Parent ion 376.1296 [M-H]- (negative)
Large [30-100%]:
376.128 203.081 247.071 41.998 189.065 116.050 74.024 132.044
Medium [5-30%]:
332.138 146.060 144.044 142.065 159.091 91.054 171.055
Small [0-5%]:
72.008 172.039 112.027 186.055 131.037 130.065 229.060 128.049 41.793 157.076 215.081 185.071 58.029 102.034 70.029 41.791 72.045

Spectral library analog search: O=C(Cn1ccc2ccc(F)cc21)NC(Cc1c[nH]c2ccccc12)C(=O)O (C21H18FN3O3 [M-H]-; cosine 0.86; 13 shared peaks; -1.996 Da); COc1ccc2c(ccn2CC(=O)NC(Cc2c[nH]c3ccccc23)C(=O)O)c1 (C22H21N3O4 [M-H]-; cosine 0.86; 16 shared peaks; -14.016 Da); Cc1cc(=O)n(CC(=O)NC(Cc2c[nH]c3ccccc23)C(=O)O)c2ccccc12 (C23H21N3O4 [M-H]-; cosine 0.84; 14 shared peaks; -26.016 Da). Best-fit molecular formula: C21H19N3O4. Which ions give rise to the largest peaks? 332.138 C20H18N3O2-, 247.071 C12H11N2O4-, 203.081 C11H11N2O2-, 189.065 C10H9N2O2-, 132.044 C8H6NO-, 116.050 C8H6N-, 74.024 C2H4NO2-, 41.998 CNO-. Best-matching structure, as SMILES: O=C(CN1Cc2ccccc2C1=O)NC(Cc1c[nH]c2ccccc12)C(=O)O. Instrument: Orbitrap ID-X. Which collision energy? stepped or merged NCE 20/30/60.
